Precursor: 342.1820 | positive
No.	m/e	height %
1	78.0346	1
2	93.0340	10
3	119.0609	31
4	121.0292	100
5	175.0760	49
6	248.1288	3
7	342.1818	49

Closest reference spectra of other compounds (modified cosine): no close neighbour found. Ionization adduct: [M+H]+. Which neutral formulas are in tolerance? C19H23N3O3 (+2.3 ppm), C9H24FN9O2S (-3.1 ppm), C9H21F6N7 (-4.5 ppm); 41 CHNOPSFCl formulas within 10 ppm. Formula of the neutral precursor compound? C19H23N3O3. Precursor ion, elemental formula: C19H24N3O3+. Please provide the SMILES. COC1CC(c2ncc[nH]2)N(C(=O)c2ccc(OC3CCC3)cc2)C1. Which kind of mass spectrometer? Bruker timsTOF Pro 2. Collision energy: 20/40/60 eV combined. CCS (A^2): 189.7.
